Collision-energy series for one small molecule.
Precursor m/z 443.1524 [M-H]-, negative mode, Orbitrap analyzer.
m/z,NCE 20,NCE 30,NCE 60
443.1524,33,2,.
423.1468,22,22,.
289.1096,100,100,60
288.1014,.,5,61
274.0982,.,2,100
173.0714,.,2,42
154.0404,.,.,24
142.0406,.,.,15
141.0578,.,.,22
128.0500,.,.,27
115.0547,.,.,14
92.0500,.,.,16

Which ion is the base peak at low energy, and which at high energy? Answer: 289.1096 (C17H13N4O-) and 274.0982 (C17H12N3O-), respectively.
Base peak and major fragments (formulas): 423.1468 C25H19N4O3-, 289.1096 C17H13N4O-, 274.0982 C17H12N3O-, 173.0714 C10H9N2O-, 92.0500 C6H6N-
State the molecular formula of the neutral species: C25H21FN4O3
SMILES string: COc1cccc(C(=O)NN=C(c2ccccc2F)c2c(C)[nH]n(-c3ccccc3)c2=O)c1
